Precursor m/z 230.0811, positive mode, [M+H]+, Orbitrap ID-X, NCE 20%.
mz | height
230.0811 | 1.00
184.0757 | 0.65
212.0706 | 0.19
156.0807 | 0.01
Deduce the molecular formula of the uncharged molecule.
C13H11NO3
Which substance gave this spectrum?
5-CYCLOPROPYL-2-PHENYL-1,3-OXAZOLE-4-CARBOXYLIC ACID
Structural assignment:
O=C(O)c1nc(-c2ccccc2)oc1C1CC1
